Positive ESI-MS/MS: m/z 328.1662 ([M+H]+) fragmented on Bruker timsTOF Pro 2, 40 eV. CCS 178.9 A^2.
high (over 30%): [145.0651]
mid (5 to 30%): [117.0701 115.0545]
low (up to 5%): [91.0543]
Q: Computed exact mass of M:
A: 327.1583
Q: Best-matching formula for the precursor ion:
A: C18H22N3O3+
Q: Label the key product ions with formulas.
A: 145.0651 C10H9O+, 117.0701 C9H9+, 115.0545 C9H7+
Q: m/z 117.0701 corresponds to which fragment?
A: C9H9+
Q: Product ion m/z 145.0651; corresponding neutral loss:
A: C8H13N3O2
Q: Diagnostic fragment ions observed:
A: 91.0543 = benzyl/tropylium
Q: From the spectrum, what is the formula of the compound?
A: C18H21N3O3
Q: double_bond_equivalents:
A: 10
Q: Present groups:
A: amide, benzene ring, morpholine
Q: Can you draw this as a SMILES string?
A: Cc1noc(C2C(C)OCCN2C(=O)c2ccc3c(c2)CCC3)n1
